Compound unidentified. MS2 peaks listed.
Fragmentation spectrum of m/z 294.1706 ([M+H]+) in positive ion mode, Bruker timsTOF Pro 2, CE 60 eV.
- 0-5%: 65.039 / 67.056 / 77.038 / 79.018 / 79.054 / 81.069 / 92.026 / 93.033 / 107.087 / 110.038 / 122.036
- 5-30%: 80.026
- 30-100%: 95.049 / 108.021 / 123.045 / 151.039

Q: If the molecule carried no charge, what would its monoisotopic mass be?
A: 293.1627
Q: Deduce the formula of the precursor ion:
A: C16H24NO4+
Q: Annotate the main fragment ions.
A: 151.039 C8H7O3+, 123.045 C7H7O2+, 108.021 C6H4O2+, 95.049 C6H7O+, 80.026 C5H4O+
Q: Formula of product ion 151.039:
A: C8H7O3+
Q: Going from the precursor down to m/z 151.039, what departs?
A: C8H17NO
Q: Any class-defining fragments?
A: 77.038 = phenyl
Q: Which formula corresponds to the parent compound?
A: C16H23NO4
Q: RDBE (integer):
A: 6
Q: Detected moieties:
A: amide; phenol; methoxy; benzene ring
Q: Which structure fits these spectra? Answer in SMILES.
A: COc1ccc(O)c(C(=O)NCCC2CCOC(C)C2)c1
Q: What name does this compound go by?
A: 2-hydroxy-5-methoxy-N-[2-(2-methyloxan-4-yl)ethyl]benzamide
